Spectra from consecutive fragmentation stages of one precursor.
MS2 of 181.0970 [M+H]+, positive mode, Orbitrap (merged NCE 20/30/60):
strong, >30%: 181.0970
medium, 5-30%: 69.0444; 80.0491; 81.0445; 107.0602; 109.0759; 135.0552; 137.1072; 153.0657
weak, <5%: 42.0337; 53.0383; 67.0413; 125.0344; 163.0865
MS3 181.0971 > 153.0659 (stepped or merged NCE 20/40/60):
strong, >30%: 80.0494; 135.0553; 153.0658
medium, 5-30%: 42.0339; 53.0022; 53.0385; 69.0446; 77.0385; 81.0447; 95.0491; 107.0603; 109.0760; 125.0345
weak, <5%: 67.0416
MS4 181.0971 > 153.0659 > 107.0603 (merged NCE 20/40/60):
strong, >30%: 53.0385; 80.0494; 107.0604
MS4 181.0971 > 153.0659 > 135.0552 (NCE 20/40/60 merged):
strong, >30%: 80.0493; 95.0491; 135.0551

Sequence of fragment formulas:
C9H13N2O2+ -(C2H4)-> C7H9N2O2+ -(CH2O2)-> C6H7N2+
C9H13N2O2+ -(C2H4)-> C7H9N2O2+ -(H2O)-> C7H7N2O+
Formula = C9H12N2O2
Smiles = CCn1ncc(C(=O)O)c1C1CC1
